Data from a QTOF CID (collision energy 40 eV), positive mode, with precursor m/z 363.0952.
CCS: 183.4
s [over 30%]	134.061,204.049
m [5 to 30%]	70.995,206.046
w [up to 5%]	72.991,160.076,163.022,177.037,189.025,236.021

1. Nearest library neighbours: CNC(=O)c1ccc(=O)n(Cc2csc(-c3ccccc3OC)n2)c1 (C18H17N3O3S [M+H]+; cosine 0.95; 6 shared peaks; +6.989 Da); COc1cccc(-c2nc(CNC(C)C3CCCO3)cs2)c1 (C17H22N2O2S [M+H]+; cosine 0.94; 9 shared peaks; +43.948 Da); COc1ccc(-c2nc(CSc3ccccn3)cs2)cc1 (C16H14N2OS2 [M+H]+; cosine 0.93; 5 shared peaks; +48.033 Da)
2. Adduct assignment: [M+H]+
3. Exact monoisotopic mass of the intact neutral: 362.0871
4. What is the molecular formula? C16H18N4O2S2
5. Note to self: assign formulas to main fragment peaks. 204.049 C11H10NOS+
6. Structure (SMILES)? COCCn1cnnc1SCc1csc(-c2cccc(OC)c2)n1
